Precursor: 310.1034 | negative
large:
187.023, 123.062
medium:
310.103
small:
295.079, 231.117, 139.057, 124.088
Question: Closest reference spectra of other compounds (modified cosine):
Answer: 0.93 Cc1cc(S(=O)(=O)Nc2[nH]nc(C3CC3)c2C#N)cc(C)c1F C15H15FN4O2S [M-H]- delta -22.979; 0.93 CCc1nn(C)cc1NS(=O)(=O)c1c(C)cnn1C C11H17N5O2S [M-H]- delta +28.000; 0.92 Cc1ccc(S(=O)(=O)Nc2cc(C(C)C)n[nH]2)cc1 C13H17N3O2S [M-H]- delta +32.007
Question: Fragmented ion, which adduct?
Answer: [M-H]-
Question: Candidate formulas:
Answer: C14H18FN3O2S (+1.0 ppm), C9H13F4N7O (-3.5 ppm), C16H19ClFNO2 (+5.9 ppm), C14H21N3OS2 (-6.2 ppm), C16H16F3NO2 (-8.5 ppm); 39 CHNOPSFCl formulas within 10 ppm
Question: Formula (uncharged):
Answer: C14H18FN3O2S
Question: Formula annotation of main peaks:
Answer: 123.062 C8H8F-
Question: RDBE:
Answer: 7
Question: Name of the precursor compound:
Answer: N-(3-ethyl-1-methyl-1H-pyrazol-4-yl)-4-fluoro-3,5-dimethylbenzene-1-sulfonamide
Question: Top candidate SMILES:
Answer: CCc1nn(C)cc1NS(=O)(=O)c1cc(C)c(F)c(C)c1
Question: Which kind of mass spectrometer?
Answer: Bruker timsTOF Pro 2
Question: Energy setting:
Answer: 40 eV
Question: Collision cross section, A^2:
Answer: 172.6
